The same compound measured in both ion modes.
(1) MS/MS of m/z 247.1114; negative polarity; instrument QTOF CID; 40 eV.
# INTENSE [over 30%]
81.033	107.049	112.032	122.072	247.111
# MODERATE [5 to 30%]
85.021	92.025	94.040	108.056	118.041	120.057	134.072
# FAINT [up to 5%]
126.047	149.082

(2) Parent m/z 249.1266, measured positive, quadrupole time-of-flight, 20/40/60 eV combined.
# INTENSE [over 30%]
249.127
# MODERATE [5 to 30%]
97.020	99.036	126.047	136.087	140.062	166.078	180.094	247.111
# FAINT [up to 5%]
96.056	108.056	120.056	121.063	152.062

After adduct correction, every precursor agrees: 248.1187 from 247.1114 as [M-H]-, 248.1193 from 249.1266 as [M+H]+.
Question: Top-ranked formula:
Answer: C11H13FN6
Question: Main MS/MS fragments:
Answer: from the [M-H]- precursor, 122.072 C6H8N3-; 120.057 C6H6N3-; 112.032 C4H3FN3-; 94.040 C4H4N3-; 81.033 C3H3N3-
Question: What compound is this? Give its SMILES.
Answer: Fc1cnc(N2CCCC(c3nnc[nH]3)C2)nc1
